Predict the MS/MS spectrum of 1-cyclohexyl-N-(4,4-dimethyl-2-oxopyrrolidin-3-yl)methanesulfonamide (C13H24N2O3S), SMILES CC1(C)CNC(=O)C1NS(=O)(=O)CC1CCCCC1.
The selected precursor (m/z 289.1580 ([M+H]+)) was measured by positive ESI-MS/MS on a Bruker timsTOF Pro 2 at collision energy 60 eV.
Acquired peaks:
69.0712 (4, C5H9+), 72.0820 (100, C4H10N+), 80.0513 (6), 82.0503 (4), 82.0673 (6, C5H8N+), 91.0540 (4), 94.0652 (12, C6H8N+), 96.0696 (8, C5H8N2+), 97.1039 (5, C7H13+), 101.1081 (4, C5H13N2+), 102.0397 (5, C4H8NS+), 111.0923 (10, C6H11N2+)
CCS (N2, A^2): 169.3
